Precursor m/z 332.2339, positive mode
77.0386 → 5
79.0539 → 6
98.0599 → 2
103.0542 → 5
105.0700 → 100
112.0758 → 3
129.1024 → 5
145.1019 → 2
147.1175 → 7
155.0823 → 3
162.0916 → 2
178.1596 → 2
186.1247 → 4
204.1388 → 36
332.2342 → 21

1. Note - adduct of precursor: [M+H]+
2. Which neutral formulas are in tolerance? C19H29N3O2 (+2.0 ppm), C18H34ClNO2 (-3.6 ppm), C12H26FN9O (+6.6 ppm), C16H33N3O2S (-8.2 ppm), C14H27F2N7 (-9.0 ppm); 13 CHNOPSFCl formulas within 10 ppm
3. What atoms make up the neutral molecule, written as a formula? C19H29N3O2
4. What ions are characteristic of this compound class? 77.0386 = phenyl
5. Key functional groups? lactam, urea, benzene ring
6. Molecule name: 3-methyl-1-(1-methyl-6-oxopiperidin-3-yl)-3-[1-(4-methylphenyl)butan-2-yl]urea
7. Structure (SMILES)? CCC(Cc1ccc(C)cc1)N(C)C(=O)NC1CCC(=O)N(C)C1
8. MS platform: Bruker timsTOF Pro 2
9. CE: stepped 20/40/60 eV
10. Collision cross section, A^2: 176.1
